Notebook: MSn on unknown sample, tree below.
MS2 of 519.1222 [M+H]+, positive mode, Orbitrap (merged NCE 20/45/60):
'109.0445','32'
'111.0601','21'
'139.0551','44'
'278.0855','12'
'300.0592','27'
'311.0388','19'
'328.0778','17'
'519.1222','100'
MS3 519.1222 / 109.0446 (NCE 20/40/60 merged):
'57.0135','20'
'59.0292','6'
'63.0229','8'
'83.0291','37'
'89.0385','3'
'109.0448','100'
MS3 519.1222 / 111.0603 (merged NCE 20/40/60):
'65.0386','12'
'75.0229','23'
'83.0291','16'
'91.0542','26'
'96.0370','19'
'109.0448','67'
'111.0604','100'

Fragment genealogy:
C27H21ClFN4O4+, minus C20H15ClN4O4 gives C7H6F+
- Anyone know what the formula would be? C27H20ClFN4O4
- SMILES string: COc1cc(Nc2ncc3c(n2)-c2ccc(Cl)cc2C(c2c(F)cccc2OC)=NC3)ccc1C(=O)O
- What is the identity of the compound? Alisertib
